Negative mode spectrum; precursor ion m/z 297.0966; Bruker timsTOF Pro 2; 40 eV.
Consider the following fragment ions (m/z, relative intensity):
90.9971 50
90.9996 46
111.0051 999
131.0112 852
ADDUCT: [M-H]-
FORMULA: C13H13F3N4O
SMILES: Cc1nc(CCCNC(=O)c2c(F)cc(F)cc2F)n[nH]1
NAME: 2,4,6-trifluoro-N-[3-(5-methyl-1H-1,2,4-triazol-3-yl)propyl]benzamide
